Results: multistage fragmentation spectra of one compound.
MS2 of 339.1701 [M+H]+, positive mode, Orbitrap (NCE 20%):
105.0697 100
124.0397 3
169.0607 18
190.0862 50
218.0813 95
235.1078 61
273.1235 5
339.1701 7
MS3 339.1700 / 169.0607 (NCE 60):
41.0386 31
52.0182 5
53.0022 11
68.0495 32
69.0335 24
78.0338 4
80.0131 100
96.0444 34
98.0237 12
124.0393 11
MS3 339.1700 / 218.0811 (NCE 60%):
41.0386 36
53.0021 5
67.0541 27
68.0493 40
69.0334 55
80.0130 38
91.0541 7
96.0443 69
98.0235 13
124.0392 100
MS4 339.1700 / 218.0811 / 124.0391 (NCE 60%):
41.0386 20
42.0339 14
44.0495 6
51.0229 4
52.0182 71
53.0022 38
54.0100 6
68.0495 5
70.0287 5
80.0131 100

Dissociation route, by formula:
C20H23N2O3+, minus C13H14 gives C7H9N2O3+
C20H23N2O3+, minus C8H11N gives C12H12NO3+, minus C6H6O gives C6H6NO2+
{"formula": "C20H22N2O3", "smiles": "CC(NC(=O)C(C)N1C(=O)C2C3C=CC(C3)C2C1=O)c1ccccc1", "name": "2-(1,3-dioxo-1,3,3a,4,7,7a-hexahydro-2H-4,7-methanoisoindol-2-yl)-N-(1-phenylethyl)propanamide"}
